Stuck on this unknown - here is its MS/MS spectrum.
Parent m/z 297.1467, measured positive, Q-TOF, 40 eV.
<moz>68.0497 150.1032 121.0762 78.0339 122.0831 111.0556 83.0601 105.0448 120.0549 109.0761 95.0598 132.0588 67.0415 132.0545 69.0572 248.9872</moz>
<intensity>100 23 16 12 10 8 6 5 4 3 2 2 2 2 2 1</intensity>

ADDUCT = [M+H]+
FORMULA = C15H16N6O
SMILES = Cc1cnn(C2CN(Cc3nc(-c4ccccn4)no3)C2)c1
NAME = 2-(5-{[3-(4-methyl-1H-pyrazol-1-yl)azetidin-1-yl]methyl}-1,2,4-oxadiazol-3-yl)pyridine
